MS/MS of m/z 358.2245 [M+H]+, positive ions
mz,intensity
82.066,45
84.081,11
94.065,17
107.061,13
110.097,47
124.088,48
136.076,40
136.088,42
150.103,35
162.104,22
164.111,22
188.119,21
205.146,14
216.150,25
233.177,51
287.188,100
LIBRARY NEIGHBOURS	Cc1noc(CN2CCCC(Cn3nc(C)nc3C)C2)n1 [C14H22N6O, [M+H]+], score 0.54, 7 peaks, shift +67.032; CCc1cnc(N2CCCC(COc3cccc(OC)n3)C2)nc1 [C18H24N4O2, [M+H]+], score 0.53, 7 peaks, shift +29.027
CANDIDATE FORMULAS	C19H27N5O2 (+2.1 ppm), C19H35NOS2 (+3.4 ppm), C13H29F2N5O4 (-4.3 ppm), C16H33F2NO3S (+6.4 ppm); 29 CHNOPSFCl formulas within 10 ppm
FORMULA	C19H27N5O2
FRAGMENTS	287.188 C16H23N4O+, 233.177 C13H21N4+, 150.103 C8H12N3+, 136.088 C7H10N3+, 136.076 C8H10NO+, 124.088 C6H10N3+, 110.097 C7H12N+, 82.066 C5H8N+
GROUPS	amide; pyrrolidine; pyrimidine
SMILES	CC(=O)N1CC(C(=O)N2C3CCC2CN(c2cc(C)nc(C)n2)CC3)C1
NAME	1-{3-[3-(2,6-dimethylpyrimidin-4-yl)-3,9-diazabicyclo[4.2.1]nonane-9-carbonyl]azetidin-1-yl}ethan-1-one
INSTRUMENT	Bruker timsTOF Pro 2
COLLISION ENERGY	60 eV
CCS	174.1
